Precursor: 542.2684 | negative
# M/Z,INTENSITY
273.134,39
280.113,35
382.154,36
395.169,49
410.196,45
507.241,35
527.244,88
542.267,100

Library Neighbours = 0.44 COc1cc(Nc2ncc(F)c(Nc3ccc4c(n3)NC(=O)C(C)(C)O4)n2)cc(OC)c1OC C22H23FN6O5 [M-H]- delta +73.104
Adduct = [M-H]-
Candidate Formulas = C20H40F3N9OS2 (+1.4 ppm), C27H35F2N7O3 (-2.3 ppm), C22H46N3O8PS (+2.5 ppm); 127 CHNOPSFCl formulas within 5 ppm
Formula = C27H35F2N7O3
Fragments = 527.244 C26H31F2N7O3-
Class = Pyrimidodiazepines
Smiles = C1CCCC1N1CC(F)(F)C(=O)N(C)c2cnc(Nc3ccc(C(=O)NC4CCN(C)CC4)cc3OC)nc21
Instrument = Orbitrap ID-X
Collision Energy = NCE 45%
